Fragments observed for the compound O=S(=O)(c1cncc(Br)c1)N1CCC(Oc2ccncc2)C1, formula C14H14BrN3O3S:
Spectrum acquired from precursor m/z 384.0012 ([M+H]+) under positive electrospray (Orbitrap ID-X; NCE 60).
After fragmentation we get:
96.044 ... 1.00 (C5H6NO+), 173.955 ... 0.46, 155.944 ... 0.32 (C5H3BrN+), 68.049 ... 0.04 (C4H6N+), 76.018 ... 0.03 (C5H2N+)
